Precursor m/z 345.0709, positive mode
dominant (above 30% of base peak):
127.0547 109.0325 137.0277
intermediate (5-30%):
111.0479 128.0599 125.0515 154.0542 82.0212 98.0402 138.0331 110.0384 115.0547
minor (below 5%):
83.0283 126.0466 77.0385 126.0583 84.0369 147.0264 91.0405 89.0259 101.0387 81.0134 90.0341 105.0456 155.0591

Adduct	[M+H]+
Formula	C17H13FN2O3S
Precursor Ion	C17H14FN2O3S+
Fragments	127.0547 C10H7+; 126.0466 C10H6+; 125.0515 C6H6FN2+; 77.0385 C6H5+
Diagnostic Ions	77.0385 = phenyl
Smiles	NC(=O)c1ccc(NS(=O)(=O)c2cccc3ccccc23)c(F)c1
Instrument	Bruker timsTOF Pro 2
Collision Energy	60 eV
Ccs	183.4
